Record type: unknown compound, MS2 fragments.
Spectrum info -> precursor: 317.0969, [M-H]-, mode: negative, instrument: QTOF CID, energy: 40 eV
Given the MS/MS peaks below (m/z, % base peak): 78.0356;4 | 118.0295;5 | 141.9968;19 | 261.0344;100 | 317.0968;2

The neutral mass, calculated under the [M-H]- assumption, is 317.0969 + 1.0073 = 318.1042 Da.
Accurate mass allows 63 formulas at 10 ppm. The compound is C16H18N2O3S (+1.1 ppm, 9 rings plus double bonds).
Explained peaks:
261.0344 C12H9N2O3S-, loss of C4H8
141.9968 C5H4NO2S-, loss of C11H13NO
78.0356 C5H4N-, loss of C11H13NO3S
Substructure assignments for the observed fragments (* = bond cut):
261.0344 *Oc1ccc(C(*)NS(=O)(=O)c2cccnc2)cc1
141.9968 *S(=O)(=O)c1cccnc1
78.0356 *c1cccnc1
Matched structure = N-[cyclopropyl(4-methoxyphenyl)methyl]pyridine-3-sulfonamide, C16H18N2O3S, COc1ccc(C(NS(=O)(=O)c2cccnc2)C2CC2)cc1
